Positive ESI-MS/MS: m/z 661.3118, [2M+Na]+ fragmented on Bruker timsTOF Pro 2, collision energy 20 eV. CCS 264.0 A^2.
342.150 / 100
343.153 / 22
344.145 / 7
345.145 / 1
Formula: C18H25NO2S
Precursor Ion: C36H50N2NaO4S2+
